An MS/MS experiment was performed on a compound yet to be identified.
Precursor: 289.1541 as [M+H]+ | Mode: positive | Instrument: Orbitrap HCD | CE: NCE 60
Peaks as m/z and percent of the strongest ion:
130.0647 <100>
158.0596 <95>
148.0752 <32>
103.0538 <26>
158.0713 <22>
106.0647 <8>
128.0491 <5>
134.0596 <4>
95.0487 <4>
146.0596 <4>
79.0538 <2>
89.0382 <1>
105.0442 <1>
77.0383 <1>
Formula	C16H20N2O3
Smiles	CC(C)CC(NC(=O)c1ccc2ccn(C)c2c1)C(=O)O
